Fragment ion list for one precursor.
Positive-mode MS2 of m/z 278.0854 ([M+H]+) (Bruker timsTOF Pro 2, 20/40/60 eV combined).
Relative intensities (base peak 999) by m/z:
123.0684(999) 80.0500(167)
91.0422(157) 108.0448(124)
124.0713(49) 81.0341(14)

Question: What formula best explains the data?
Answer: C14H15NO3S
Question: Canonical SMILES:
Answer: COc1cccc(S(=O)Cc2cccc(OC)n2)c1
